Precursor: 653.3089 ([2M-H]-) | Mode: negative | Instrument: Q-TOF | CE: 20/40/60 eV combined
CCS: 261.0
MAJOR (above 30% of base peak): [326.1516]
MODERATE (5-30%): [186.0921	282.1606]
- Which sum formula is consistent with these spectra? C18H21N3O3
- Inferred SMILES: CCn1nccc1C(=O)N1CCC(c2ccccc2C(=O)O)CC1
